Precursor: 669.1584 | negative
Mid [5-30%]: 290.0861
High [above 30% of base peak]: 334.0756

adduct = [2M-H]-
formula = C16H17NO5S
fragments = 334.0756 C16H16NO5S-, 290.0861 C15H16NO3S-
groups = carboxylic acid; sulfonamide; benzene ring; furan
name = 4-{[cyclopropyl(phenyl)methyl]sulfamoyl}-5-methylfuran-2-carboxylic acid
smiles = Cc1oc(C(=O)O)cc1S(=O)(=O)NC(c1ccccc1)C1CC1
instrument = Bruker timsTOF Pro 2
collision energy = 20 eV
ccs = 244.2
